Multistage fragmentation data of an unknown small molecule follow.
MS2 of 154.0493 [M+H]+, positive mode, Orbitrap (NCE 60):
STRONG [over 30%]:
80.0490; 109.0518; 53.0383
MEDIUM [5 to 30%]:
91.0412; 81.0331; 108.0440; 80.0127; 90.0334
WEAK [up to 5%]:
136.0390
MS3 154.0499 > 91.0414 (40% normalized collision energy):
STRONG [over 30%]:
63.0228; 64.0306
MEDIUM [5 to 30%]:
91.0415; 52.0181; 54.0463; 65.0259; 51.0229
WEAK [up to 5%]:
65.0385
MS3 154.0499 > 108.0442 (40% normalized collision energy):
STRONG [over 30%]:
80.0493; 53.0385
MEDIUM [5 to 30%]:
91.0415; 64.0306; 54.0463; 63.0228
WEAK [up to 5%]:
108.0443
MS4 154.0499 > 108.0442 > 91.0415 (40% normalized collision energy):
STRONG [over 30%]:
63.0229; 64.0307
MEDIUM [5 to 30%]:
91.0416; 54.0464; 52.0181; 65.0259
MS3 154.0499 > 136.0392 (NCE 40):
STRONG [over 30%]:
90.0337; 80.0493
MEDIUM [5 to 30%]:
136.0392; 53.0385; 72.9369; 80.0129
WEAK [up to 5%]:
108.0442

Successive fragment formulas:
C7H8NO3+ -(CH3O3)-> C6H5N+
C7H8NO3+ -(CH2O2)-> C6H6NO+ -(HO)-> C6H5N+
C7H8NO3+ -(H2O)-> C7H6NO2+
{"formula": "C7H7NO3", "smiles": "O=C(O)Cc1ccc(=O)[nH]c1"}
